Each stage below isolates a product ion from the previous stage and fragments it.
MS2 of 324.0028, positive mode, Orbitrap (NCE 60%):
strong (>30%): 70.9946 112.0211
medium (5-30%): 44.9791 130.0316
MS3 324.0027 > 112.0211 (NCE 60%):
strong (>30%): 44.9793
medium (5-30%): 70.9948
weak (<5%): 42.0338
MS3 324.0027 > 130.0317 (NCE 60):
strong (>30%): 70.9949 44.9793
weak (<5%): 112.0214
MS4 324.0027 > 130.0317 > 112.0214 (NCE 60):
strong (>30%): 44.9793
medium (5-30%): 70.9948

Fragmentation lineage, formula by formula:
C13H11ClN3OS2+ -(C8H5ClN2OS)-> C5H6NS+
Question: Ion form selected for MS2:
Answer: [M+H]+
Question: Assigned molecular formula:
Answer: C13H10ClN3OS2
Question: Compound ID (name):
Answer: 2-(4-chlorophenyl)-5-{[(2-methyl-1,3-thiazol-4-yl)methyl]sulfanyl}-1,3,4-oxadiazole
Question: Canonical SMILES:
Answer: Cc1nc(CSc2nnc(-c3ccc(Cl)cc3)o2)cs1
